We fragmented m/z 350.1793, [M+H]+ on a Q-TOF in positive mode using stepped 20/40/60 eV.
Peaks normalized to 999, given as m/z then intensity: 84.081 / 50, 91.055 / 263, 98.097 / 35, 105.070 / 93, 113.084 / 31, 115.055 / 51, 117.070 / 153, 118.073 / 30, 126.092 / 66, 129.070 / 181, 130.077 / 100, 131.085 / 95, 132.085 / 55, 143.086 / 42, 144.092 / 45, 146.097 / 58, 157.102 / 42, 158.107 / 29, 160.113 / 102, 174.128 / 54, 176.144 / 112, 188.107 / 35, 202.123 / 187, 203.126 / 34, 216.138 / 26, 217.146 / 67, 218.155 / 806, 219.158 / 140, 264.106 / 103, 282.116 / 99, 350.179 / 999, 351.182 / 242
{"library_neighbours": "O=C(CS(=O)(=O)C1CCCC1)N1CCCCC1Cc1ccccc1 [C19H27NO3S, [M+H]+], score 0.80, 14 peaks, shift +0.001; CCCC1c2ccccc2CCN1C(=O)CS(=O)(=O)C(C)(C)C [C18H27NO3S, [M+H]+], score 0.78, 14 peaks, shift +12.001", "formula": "C19H27NO3S", "fragments": "264.106 C14H18NO2S+, 218.155 C14H20NO+, 202.123 C13H16NO+, 176.144 C12H18N+, 160.113 C11H14N+, 129.070 C10H9+, 117.070 C9H9+, 91.055 C7H7+", "rdbe": "7", "smiles": "O=C(CS(=O)(=O)C1CCCC1)N1CCCC(c2ccccc2)CC1"}
